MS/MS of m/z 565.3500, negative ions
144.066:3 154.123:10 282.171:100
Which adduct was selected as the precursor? [2M-H]-. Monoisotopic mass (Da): 283.1784. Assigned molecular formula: C15H25NO4. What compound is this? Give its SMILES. O=C(CC1CCCCCC1)N1CCC(O)(C(=O)O)CC1. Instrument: Bruker timsTOF Pro 2. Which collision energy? stepped 20/40/60 eV. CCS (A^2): 248.6.
